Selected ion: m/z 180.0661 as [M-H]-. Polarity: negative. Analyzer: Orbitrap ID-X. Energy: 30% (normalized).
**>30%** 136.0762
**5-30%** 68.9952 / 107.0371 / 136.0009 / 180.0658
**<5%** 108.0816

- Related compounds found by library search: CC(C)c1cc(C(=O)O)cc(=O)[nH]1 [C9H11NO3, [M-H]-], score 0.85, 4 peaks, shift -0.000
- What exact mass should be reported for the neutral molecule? 181.0739
- Which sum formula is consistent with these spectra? C9H11NO3
- State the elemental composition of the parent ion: C9H10NO3-
- Product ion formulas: 136.0762 C8H10NO-; 107.0371 C6H5NO-
- Assigned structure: CCc1cc(C(=O)O)cn(C)c1=O
